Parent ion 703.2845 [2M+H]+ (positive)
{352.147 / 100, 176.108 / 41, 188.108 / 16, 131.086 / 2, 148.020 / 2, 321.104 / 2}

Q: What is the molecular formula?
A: C20H18FN3O2
Q: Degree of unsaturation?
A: 13
Q: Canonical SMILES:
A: CN1C(=O)CC(CNC(=O)c2ccc(F)c(C#N)c2)C1c1ccccc1
Q: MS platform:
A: Bruker timsTOF Pro 2
Q: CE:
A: 40 eV
Q: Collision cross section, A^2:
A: 256.7
